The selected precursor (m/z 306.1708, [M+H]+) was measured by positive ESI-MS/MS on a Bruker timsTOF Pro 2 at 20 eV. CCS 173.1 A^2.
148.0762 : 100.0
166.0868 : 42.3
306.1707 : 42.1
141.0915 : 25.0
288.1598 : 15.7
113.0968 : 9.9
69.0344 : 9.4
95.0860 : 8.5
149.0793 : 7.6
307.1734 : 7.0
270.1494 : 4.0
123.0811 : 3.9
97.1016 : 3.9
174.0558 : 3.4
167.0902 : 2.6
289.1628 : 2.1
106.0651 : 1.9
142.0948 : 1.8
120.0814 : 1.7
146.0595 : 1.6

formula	C17H23NO4
fragments	288.1598 C17H22NO3+; 166.0868 C9H12NO2+; 148.0762 C9H10NO+; 141.0915 C8H13O2+; 113.0968 C7H13O+
smiles	CC(C)C1OCCC1C(=O)Nc1cccc(CCC(=O)O)c1
